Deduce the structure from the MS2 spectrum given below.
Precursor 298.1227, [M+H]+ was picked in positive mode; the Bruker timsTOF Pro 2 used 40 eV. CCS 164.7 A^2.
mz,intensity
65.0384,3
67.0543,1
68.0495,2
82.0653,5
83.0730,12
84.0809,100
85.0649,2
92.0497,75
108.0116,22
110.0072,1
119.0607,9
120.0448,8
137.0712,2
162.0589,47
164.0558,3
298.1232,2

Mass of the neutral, [M+H]+ basis: 298.1227 - 1.0073 = 297.1154 Da
Exam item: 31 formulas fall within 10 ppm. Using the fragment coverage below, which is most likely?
C11H13F2N7O +1.5 ppm, 100%
C13H19N3O3S +2.4 ppm, 99%
C14H12FN7 +5.4 ppm, 99%
C13H19N3O3S or C11H13F2N7O? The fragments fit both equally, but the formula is C13H19N3O3S (+2.4 ppm, RDBE 6).
Reading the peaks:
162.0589 C6H12NO2S+, loss of C7H8N2O
120.0448 C7H6NO+, loss of C6H14N2O2S
119.0607 C7H7N2+, loss of C6H13NO3S
108.0116 C2H6NO2S+, loss of C11H14N2O
92.0497 C6H6N+, loss of C7H14N2O3S
84.0809 C5H10N+, loss of C8H10N2O3S; tetrahydropyridinium (piperidine type)
83.0730 C5H9N+, loss of C8H11N2O3S
Output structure Cc1cccc(C(=O)NC2CCCN(S(C)(=O)=O)C2)n1, formula C13H19N3O3S.
